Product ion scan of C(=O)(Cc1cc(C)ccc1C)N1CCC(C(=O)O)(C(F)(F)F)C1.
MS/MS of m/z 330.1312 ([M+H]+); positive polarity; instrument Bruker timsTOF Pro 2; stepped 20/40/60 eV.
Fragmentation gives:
77.0396;3, 91.0548;15 C7H7+, 103.0548;3 C8H7+, 104.0625;3 C8H8+, 117.0706;4, 118.0466;2 C5H6F2N+, 119.0863;100, 146.0419;11, 166.0482;6 C6H7F3NO+, 184.0587;37 C6H9F3NO2+, 330.1319;72 C16H19F3NO3+.
CCS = 171.5
